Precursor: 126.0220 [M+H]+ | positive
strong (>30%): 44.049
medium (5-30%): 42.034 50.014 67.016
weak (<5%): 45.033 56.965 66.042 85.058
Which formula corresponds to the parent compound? C2H7NO3S
Unsaturation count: 0
MS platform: Orbitrap ID-X
Collision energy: NCE 60%
